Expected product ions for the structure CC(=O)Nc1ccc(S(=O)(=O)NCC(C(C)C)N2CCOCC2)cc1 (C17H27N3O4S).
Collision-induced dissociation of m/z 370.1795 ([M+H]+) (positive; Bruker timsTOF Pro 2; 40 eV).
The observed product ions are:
strong (>30%): 100.076 134.061 198.023
medium (5-30%): 88.076 108.045 150.056 156.012 162.066
CCS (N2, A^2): 190.7
